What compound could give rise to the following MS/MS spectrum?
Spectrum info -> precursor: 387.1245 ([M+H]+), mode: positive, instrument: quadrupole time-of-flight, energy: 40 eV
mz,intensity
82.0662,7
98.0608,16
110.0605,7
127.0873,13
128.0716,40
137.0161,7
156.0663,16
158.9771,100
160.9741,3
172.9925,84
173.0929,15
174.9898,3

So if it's [M+H]+, the molecule itself is 387.1245 - 1.0073 = 386.1172 Da.
We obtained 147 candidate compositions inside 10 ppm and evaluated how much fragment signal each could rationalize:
C14H25ClFN2O5P -0.4 ppm, 96%
C12H21F2N4O6P +1.4 ppm, 98%
C13H17F2N8O2P -2.0 ppm, 93%
C18H24Cl2N2O3 +2.1 ppm, 98%
C14H17ClF2N8O -2.5 ppm, 80%
Candidate C18H24Cl2N2O3 preferred (+2.1 ppm, RDBE 7); candidates such as C12H21F2N4O6P achieve the same coverage only with more heteroatom kinds.
Fragment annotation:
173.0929 C7H13N2O3+, loss of C11H12Cl2
156.0663 C7H10NO3+, loss of C11H15Cl2N
128.0716 C6H10NO2+, loss of C12H15Cl2NO
127.0873 C6H11N2O+, loss of C12H14Cl2O2
110.0605 C6H8NO+, loss of C12H17Cl2NO2
98.0608 C5H8NO+, loss of C13H17Cl2NO2
82.0662 C5H8N+, loss of C13H17Cl2NO3
Substructure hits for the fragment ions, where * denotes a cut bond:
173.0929 *NC(=O)C1CCC(C(=O)O)NC1
156.0663 *C(=O)C1CCC(C(=O)O)NC1
128.0716 *C1CCC(C(=O)O)NC1
127.0873 *NC(=O)C1CCC(*)NC1
What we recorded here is 5-{[3-(3,4-dichlorophenyl)pentan-3-yl]carbamoyl}piperidine-2-carboxylic acid, with formula C18H24Cl2N2O3 and SMILES CCC(CC)(NC(=O)C1CCC(C(=O)O)NC1)c1ccc(Cl)c(Cl)c1.
